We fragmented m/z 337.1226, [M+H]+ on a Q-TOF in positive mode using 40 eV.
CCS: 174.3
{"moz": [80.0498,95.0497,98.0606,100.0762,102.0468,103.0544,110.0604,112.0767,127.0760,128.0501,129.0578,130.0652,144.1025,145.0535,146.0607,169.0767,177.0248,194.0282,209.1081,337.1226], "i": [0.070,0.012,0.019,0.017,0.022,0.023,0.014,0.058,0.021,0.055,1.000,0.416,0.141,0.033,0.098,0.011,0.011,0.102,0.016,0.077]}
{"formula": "C16H20N2O4S", "smiles": "c1ccnc2cccc(S(=O)(=O)N3CC(OC)CC3COC)c12"}
